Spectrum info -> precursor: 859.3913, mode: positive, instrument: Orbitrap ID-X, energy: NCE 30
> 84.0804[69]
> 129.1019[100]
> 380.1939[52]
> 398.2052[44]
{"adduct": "[M+H]+", "formula": "C33H54N12O15", "fragments": "129.1019 C6H13N2O+, 84.0804 C5H10N+", "smiles": "CC(NC(=O)C1CCC(=O)N1)C(=O)NC(CCCCN)C(=O)NC(CO)C(=O)NC(CCC(N)=O)C(=O)NCC(=O)NCC(=O)NC(CO)C(=O)NC(CC(N)=O)C(=O)O", "name": "Nonathymulin"}
